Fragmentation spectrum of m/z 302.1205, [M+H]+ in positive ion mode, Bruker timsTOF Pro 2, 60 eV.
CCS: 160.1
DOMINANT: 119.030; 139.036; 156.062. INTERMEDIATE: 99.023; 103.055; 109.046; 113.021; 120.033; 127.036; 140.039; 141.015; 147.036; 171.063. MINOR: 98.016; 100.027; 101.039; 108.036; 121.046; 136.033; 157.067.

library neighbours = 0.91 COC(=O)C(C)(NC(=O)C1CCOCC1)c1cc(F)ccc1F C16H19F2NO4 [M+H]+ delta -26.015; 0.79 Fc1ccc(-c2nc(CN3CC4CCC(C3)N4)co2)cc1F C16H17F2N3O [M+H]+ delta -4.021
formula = C14H17F2NO4
fragments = 171.063 C9H9F2O+; 156.062 C8H8F2N+; 139.036 C8H5F2+; 113.021 C6H3F2+
smiles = COC(=O)C(C)(NC(=O)C(C)OC)c1cc(F)ccc1F
